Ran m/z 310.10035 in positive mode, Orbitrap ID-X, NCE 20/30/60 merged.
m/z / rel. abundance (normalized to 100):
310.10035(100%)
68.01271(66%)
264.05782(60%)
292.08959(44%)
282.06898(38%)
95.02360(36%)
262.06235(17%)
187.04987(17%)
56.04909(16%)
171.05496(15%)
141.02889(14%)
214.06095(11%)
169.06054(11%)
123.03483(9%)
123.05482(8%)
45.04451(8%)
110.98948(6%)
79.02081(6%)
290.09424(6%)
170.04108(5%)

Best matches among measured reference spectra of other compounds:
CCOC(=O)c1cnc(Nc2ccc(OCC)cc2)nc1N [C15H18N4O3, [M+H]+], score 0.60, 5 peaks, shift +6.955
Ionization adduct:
[M+H]+
Monoisotopic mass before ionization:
309.0925
Best-fit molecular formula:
C14H13F2N3O3
Assign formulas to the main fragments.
292.08959 C14H12F2N3O2+, 290.09424 C14H13FN3O3+, 282.06898 C12H10F2N3O3+, 264.05782 C12H8F2N3O2+, 262.06235 C12H9FN3O3+, 214.06095 C11H8N3O2+, 123.05482 C6H7N2O+, 95.02360 C4H3N2O+
Proposed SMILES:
CCOc1cc(C(=O)Nc2cccc(OC(F)F)c2)ncn1
Putative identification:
N-[3-(difluoromethoxy)phenyl]-6-ethoxypyrimidine-4-carboxamide
